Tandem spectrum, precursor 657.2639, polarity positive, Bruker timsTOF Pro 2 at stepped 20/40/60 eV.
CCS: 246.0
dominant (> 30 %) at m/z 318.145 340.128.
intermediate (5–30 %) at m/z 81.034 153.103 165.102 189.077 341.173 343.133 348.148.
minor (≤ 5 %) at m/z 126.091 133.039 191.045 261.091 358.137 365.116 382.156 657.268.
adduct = [2M+Na]+
formula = C16H19N3O4
fragments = 340.128 C16H19N3NaO4+, 81.034 C5H5O+
smiles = CC1CCN(C(=O)COc2ccc3oc(C(N)=O)nc3c2)CC1
name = 5-[2-(4-methylpiperidin-1-yl)-2-oxoethoxy]-1,3-benzoxazole-2-carboxamide
